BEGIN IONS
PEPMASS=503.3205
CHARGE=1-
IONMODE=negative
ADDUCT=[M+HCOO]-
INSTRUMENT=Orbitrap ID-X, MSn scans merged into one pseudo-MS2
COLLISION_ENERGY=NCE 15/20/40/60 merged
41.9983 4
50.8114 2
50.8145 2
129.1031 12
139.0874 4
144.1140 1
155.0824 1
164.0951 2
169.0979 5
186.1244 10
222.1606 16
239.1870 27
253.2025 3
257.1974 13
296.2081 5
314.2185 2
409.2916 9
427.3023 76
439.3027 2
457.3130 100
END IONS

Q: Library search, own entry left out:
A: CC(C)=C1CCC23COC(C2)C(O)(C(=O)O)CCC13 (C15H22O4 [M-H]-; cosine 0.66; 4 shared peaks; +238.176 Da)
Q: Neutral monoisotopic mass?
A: 458.3217
Q: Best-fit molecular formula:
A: C21H42N6O5
Q: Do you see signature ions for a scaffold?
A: 41.9983 = cyanate
Q: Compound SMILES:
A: CC(C)CC(N)C(=O)NC(CO)C(=O)NC(CCCCN)C(=O)NC(CC(C)C)C(N)=O
Q: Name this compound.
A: LSKL, Inhibitor of Thrombospondin (TSP-1)
